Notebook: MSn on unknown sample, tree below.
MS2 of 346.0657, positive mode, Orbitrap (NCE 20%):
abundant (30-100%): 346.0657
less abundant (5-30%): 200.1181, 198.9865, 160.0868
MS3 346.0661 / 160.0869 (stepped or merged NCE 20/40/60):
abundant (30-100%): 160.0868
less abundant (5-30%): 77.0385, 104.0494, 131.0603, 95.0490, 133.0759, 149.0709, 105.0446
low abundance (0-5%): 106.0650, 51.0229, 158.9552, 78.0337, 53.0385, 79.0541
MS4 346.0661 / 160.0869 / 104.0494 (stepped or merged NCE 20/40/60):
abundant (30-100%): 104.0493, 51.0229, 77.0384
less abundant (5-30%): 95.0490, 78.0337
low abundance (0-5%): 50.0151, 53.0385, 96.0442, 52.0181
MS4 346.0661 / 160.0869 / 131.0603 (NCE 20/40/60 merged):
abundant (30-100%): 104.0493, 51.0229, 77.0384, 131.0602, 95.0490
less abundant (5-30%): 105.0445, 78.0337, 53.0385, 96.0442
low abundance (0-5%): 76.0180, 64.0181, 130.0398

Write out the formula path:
C15H17BrN5+, minus C6H7BrN2 gives C9H10N3+, minus C2H4N2 gives C7H6N+
C15H17BrN5+, minus C6H7BrN2 gives C9H10N3+, minus CH3N gives C8H7N2+
Which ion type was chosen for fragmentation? [M+H]+. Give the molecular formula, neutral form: C15H16BrN5. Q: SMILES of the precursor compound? Cc1cc(C)c(C#N)c(N2CC(Cn3cc(Br)cn3)C2)n1. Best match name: 2-{3-[(4-bromo-1H-pyrazol-1-yl)methyl]azetidin-1-yl}-4,6-dimethylpyridine-3-carbonitrile.
